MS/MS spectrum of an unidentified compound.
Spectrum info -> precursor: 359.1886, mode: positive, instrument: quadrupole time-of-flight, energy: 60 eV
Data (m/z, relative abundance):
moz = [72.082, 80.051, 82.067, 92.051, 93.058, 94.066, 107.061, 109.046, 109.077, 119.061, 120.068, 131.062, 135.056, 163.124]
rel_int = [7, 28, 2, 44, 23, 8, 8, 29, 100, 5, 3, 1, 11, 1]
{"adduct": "[M+H]+", "neutral_mass": "358.1805", "precursor_ion": "C19H24FN4O2+", "fragments": "109.046 C7H6F+; 72.082 C4H10N+", "diagnostic_ions": "109.046 = fluorobenzyl", "formula": "C19H23FN4O2", "rdbe": "10", "groups": "amide; urea; benzene ring; pyridine; aryl fluoride", "smiles": "CCCC(NC(=O)NCc1ccc(F)cc1)C(=O)NCc1cccnc1", "name": "2-({[(4-fluorophenyl)methyl]carbamoyl}amino)-N-[(pyridin-3-yl)methyl]pentanamide"}
